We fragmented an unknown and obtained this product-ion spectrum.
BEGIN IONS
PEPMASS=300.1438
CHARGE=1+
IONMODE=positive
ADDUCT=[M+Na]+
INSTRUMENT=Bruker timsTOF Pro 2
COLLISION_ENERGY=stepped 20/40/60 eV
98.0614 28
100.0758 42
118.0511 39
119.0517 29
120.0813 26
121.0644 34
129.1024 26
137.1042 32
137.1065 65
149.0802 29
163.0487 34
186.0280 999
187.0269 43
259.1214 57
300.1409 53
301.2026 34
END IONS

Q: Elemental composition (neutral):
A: C13H19N5O2
Q: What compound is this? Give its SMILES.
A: CN1CCCN(C(=O)Nc2cccc(C(N)=O)n2)CC1
Q: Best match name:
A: N-(6-carbamoylpyridin-2-yl)-4-methyl-1,4-diazepane-1-carboxamide
